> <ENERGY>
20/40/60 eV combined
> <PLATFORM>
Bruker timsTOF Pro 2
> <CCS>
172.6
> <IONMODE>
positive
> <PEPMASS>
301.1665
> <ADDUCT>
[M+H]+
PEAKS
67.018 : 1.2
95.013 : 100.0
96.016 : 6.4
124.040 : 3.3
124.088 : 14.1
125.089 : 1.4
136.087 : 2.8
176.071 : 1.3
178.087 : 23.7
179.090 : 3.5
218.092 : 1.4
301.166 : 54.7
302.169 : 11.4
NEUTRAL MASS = 300.1586
CANDIDATE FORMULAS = C8H22ClFN8O (+1.0 ppm), C16H20N4O2 (+2.0 ppm), C8H24N6O4S (+4.2 ppm), C13H26F2O3S (+7.2 ppm); 25 CHNOPSFCl formulas within 10 ppm
FORMULA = C16H20N4O2
FRAGMENTS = 178.087 C10H12NO2+; 124.088 C6H10N3+; 124.040 C6H6NO2+; 95.013 C5H3O2+
RDBE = 9
SMILES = c1(C)ccc(N(C)C2CCN(C(=O)c3ccoc3)CC2)nn1
